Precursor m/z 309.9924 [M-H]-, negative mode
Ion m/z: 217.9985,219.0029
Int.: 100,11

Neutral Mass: 310.9995
Candidate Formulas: C11H9ClF3NO2S (+0.7 ppm), C8H16Cl2FNO2S2 (+4.3 ppm), C8H11Cl2N5O2S (-4.4 ppm), C8H10ClN3O6S (+5.8 ppm), C7H5ClF3N7S (+9.3 ppm); 67 CHNOPSFCl formulas within 10 ppm
Formula: C11H9ClF3NO2S
Smiles: N#CCCCS(=O)(=O)c1ccc(Cl)c(C(F)(F)F)c1
Name: 4-[4-chloro-3-(trifluoromethyl)benzenesulfonyl]butanenitrile
Instrument: Bruker timsTOF Pro 2
Collision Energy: 40 eV
Ccs: 160.2
